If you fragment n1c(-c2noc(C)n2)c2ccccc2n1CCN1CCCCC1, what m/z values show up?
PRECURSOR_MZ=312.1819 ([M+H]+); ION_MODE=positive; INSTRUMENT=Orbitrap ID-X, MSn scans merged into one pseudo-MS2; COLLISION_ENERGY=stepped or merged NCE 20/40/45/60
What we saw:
peakList = [(41.039, 72, "C3H5+"), (44.049, 35, "C2H6N+"), (55.054, 55, "C4H7+"), (56.049, 153, "C3H6N+"), (69.070, 90, "C5H9+"), (84.081, 43, "C5H10N+"), (112.112, 1000, "C7H14N+"), (312.182, 423, "C17H22N5O+")]
